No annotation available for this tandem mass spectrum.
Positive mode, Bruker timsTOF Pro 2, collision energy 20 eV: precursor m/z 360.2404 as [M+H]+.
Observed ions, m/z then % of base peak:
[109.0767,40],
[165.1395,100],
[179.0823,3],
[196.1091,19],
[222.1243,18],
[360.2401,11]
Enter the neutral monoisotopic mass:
359.2321
Product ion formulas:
222.1243 C11H16N3O2+, 196.1091 C9H14N3O2+, 165.1395 C10H17N2+, 109.0767 C6H9N2+
Best-fit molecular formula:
C19H29N5O2
Key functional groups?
amide; imidazole; pyrazole
Structure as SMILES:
Cc1nn(C(C)(C)C)cc1C(C)NC(=O)C1CCOC1c1nccn1C
